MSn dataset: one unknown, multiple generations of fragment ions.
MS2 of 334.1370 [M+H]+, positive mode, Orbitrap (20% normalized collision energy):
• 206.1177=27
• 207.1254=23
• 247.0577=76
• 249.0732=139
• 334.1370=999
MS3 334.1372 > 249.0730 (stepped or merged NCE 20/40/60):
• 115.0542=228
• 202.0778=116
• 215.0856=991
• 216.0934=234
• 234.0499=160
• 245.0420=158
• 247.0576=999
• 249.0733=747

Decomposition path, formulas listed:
C20H20N3S+ -(C3H7N3)-> C17H13S+
1. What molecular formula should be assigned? C20H19N3S
2. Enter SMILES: c1ccc(Sc2cccc3ccccc23)c(CNC2=NCCN2)c1
